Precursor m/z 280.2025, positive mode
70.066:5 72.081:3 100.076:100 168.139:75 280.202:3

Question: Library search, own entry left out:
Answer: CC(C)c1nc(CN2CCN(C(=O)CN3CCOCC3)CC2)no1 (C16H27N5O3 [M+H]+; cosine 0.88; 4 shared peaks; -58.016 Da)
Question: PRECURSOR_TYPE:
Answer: [M+H]+
Question: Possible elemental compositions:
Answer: C15H25N3O2 (+2.0 ppm), C13H30NO3P (-4.0 ppm), C14H30ClNO2 (-4.6 ppm), C8H22FN9O (+7.5 ppm); 7 CHNOPSFCl formulas within 10 ppm
Question: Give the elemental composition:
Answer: C15H25N3O2
Question: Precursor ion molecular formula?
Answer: C15H26N3O2+
Question: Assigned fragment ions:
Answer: 168.139 C10H18NO+; 100.076 C5H10NO+; 70.066 C4H8N+
Question: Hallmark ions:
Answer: 100.076 = methylene-morpholinium
Question: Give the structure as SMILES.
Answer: CC(C)c1nnc(CN2CCOCC2CC2CCC2)o1
Question: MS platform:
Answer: Bruker timsTOF Pro 2
Question: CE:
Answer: 20/40/60 eV combined
Question: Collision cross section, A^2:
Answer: 172.1
